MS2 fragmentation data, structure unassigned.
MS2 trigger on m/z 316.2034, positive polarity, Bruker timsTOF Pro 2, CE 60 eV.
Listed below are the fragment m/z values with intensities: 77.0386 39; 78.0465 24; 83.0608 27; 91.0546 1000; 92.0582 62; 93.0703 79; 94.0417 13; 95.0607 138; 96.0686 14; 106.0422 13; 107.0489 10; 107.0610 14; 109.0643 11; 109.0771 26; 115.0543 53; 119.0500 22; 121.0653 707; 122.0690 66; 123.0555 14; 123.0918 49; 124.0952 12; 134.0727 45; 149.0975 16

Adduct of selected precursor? [M+H]+
MONOISOTOPIC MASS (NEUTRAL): 315.1947
Precursor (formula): C18H26N3O2+
Assignment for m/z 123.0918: C7H11N2+
Which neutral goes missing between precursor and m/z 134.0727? C11H18O2
MolecularFormula: C18H25N3O2
functional_groups: methoxy; secondary amine; benzene ring; imidazole
Structure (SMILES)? COc1ccccc1CC(C)NC1CCOC1c1nccn1C
